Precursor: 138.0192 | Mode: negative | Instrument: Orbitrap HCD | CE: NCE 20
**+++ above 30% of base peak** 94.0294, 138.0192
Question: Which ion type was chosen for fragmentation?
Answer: [M-H]-
Question: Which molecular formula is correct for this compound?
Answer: C6H5NO3
Question: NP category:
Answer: Amino acids and Peptides > Small peptides
Question: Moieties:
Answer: carboxylic acid; pyridine
Question: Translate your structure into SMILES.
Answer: O=C(O)c1ncccc1O
Question: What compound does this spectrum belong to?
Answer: 3-HYDROXYPICOLINIC ACID
Question: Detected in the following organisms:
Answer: Streptomyces virginiae, Aloe africana
